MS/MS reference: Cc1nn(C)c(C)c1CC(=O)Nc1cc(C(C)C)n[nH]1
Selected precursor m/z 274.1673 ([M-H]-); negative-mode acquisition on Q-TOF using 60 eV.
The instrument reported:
# Ion m/z	norm. int.	label
108.0560	0.06	C5H6N3-
109.0647	0.04
119.0241	0.04	C6H3N2O-
124.0888	0.81	C6H10N3-
134.0357	1.00	C6H4N3O-
135.0431	0.04	C6H5N3O-
150.0695	0.05
CCS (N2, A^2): 175.6
